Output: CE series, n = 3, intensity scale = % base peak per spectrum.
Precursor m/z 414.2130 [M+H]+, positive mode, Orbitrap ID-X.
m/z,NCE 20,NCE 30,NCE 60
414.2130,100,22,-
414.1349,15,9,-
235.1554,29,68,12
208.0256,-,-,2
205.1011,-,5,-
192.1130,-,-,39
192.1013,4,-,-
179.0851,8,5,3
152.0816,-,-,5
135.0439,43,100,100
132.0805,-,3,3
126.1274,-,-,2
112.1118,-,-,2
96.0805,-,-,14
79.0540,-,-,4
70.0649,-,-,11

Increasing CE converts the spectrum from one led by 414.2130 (C21H28N5O4+) to one led by 135.0439 (C8H7O2+).
{"fragments": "235.1554 C12H19N4O+; 192.1130 C10H14N3O+; 135.0439 C8H7O2+; 96.0805 C6H10N+; 70.0649 C4H8N+", "formula": "C21H27N5O4", "smiles": "n1c(C2CCN(CC(=O)NCc3ccc4c(c3)OCO4)CC2)n(C2CC2)c(=O)n1C"}
